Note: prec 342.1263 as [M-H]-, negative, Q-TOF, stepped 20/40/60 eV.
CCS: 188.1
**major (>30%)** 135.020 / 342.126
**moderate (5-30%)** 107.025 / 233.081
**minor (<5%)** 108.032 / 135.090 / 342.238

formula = C18H18FN3O3
smiles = O=C1CCCN1CC(=O)Nc1ccc(=O)n(Cc2cccc(F)c2)c1
